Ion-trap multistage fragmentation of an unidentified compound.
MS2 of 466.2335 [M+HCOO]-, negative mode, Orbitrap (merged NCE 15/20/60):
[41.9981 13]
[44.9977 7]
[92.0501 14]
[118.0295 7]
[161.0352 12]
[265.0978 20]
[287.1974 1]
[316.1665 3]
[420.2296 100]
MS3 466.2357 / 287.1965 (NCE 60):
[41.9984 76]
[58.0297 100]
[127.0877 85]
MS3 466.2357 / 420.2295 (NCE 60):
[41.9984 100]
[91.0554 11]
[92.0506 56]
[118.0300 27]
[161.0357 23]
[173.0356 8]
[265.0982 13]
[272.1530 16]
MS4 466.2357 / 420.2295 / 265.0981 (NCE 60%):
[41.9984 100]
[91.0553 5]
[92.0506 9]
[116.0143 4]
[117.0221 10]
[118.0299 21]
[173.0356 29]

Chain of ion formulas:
C26H32N3O5-, minus CH2O2 gives C25H30N3O3-, minus C9H17NO gives C16H13N2O2-
So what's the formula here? C25H31N3O3
Inferred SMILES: O=C(NCCc1ccccc1)c1ccc(NC(=O)N2CCC(C3CCOCC3)C2)cc1
